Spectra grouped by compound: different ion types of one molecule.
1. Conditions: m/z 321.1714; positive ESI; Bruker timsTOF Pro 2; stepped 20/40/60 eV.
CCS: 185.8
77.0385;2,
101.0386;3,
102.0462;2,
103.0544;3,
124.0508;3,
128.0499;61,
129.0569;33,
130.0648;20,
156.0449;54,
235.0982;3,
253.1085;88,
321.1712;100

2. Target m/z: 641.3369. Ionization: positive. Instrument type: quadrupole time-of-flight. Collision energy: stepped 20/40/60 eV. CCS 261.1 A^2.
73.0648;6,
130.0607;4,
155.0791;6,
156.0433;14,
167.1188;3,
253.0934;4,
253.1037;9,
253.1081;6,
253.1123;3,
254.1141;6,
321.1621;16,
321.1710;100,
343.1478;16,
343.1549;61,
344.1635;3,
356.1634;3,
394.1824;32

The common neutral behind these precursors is 320.1641 from 321.1714 as [M+H]+, 320.1648 from 641.3369 as [2M+H]+.
{"formula": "C19H20N4O", "fragments": "from the [2M+H]+ precursor, 321.1710 C19H21N4O+; 253.1081 C14H13N4O+; 156.0433 C10H6NO+", "smiles": "Cc1c(NC(=O)c2cncc3ccccc23)cnn1C1CCCC1"}
